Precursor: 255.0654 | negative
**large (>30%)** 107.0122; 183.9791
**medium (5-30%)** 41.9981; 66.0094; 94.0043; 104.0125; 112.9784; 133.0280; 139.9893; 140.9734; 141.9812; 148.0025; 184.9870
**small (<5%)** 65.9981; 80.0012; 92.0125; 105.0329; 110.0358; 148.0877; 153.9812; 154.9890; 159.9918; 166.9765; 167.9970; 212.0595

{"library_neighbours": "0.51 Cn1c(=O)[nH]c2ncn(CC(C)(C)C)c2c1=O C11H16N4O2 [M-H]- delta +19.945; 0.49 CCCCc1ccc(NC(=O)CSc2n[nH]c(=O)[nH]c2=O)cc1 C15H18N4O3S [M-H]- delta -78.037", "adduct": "[M-H]-", "candidate_formulas": "C10H13ClN4O2 (-0.1 ppm), C10H12F4O3 (+1.6 ppm), C16H13FS (+1.9 ppm), C5H14Cl2N8 (+3.2 ppm); 15 CHNOPSFCl formulas within 5 ppm", "formula": "C10H13ClN4O2", "fragments": "184.9870 C5H2ClN4O2-; 183.9791 C5HClN4O2-; 166.9765 C5ClN4O-; 148.0025 C5N4O2-; 139.9893 C4HClN4-; 104.0125 C4N4-; 41.9981 CNO-", "class": "Imidazopyrimidines / Purines and purine derivatives", "smiles": "CCCCCn1c(=O)[nH]c(=O)c2[nH]c(Cl)nc21", "instrument": "Orbitrap ID-X", "collision_energy": "NCE 60%"}
